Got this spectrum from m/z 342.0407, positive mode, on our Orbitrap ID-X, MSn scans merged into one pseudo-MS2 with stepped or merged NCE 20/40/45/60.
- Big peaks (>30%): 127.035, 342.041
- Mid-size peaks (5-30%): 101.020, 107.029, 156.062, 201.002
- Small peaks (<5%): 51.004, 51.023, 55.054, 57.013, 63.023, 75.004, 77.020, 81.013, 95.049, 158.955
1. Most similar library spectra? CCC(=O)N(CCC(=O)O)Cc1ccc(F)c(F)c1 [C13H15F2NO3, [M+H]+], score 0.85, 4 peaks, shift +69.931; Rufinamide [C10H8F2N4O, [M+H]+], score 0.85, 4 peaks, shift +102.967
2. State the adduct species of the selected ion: [M+H]+
3. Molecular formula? C14H14BrF2N3
4. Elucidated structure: Fc1ccc(CN2CC(Cn3cc(Br)cn3)C2)cc1F
